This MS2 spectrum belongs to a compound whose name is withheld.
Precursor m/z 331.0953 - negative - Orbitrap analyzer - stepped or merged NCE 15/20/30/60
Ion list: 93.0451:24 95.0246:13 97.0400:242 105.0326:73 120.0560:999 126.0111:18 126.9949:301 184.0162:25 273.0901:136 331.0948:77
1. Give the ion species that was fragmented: [M-H]-
2. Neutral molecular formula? C16H17ClN4O2
3. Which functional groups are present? amide, benzene ring, imidazole, pyrazole, aryl chloride
4. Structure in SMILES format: Cc1cc2n(CCNC(=O)COc3ccc(Cl)cc3)ccn2n1
